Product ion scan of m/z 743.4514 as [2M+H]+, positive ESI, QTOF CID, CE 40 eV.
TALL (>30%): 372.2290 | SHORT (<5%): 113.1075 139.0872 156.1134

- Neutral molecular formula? C21H29N3O3
- PRECURSOR_FORMULA: C42H59N6O6+
- For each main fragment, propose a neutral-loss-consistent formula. 372.2290 C21H30N3O3+
- Structure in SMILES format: O=C(NCC1(c2ccc3c(c2)OCCO3)CCCC1)N1CC2CCC1CN2
- Identify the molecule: N-{[1-(2,3-dihydro-1,4-benzodioxin-6-yl)cyclopentyl]methyl}-2,5-diazabicyclo[2.2.2]octane-2-carboxamide
